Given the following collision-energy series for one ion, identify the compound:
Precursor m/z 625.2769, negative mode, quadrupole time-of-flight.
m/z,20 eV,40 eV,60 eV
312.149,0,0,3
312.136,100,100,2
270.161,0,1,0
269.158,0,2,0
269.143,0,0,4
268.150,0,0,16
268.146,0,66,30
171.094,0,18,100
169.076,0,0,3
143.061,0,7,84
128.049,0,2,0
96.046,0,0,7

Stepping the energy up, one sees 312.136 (C17H18N3O3-) lose its lead to 171.094 (C11H11N2-).
What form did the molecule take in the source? [2M-H]-
Determine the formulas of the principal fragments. 312.136 C17H18N3O3-, 268.146 C16H18N3O-, 171.094 C11H11N2-, 143.061 C9H7N2-
Composition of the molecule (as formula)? C17H19N3O3
Exam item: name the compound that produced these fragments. 1-(1-ethyl-5-phenyl-1H-pyrazole-4-carbonyl)-3-methylazetidine-3-carboxylic acid
Proposed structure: c1ccc(-c2c(C(=O)N3CC(C)(C(=O)O)C3)cnn2CC)cc1
